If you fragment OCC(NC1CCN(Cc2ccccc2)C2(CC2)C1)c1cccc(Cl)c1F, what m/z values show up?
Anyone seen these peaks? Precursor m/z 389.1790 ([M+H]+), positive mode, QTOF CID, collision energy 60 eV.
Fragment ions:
82.0665 6
84.0822 3
91.0550 100
94.0659 4
108.0816 9
109.0457 4
110.0967 5
125.0159 4
137.0639 2
143.0070 4
155.0065 2
172.0340 3
Collision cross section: 195.4
